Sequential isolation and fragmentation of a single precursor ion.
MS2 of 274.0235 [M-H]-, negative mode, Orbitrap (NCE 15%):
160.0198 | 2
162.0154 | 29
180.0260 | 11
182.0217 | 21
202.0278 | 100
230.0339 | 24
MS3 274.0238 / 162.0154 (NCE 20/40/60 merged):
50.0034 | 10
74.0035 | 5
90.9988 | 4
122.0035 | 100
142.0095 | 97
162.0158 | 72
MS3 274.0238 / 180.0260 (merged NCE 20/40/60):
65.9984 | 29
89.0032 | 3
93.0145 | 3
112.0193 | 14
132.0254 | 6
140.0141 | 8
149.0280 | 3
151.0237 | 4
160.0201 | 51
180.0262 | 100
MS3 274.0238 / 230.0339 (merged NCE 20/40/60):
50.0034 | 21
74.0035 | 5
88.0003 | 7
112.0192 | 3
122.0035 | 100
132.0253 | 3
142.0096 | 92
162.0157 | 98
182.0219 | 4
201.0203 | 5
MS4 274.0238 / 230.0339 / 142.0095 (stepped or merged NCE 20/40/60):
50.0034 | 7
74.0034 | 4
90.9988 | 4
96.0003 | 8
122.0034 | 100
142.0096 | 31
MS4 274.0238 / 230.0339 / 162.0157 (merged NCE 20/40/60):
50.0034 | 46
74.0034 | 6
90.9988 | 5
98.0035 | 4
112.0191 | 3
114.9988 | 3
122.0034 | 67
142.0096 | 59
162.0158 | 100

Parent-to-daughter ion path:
C10H4F4N3O2-, minus CO2 gives C9H4F4N3-
Write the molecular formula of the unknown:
C10H5F4N3O2
Q: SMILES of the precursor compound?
O=C(O)c1nnn(-c2ccc(F)cc2)c1C(F)(F)F
